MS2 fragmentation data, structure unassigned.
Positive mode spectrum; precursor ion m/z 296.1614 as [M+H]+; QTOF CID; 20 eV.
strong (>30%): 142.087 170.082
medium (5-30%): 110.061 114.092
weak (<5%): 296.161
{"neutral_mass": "295.1532", "formula": "C14H21N3O4", "groups": "amide; lactam; alcohol", "smiles": "CCc1ncc(CNC(=O)CN2CCCCC(O)C2=O)o1", "name": "N-[(2-ethyl-1,3-oxazol-5-yl)methyl]-2-(3-hydroxy-2-oxoazepan-1-yl)acetamide"}
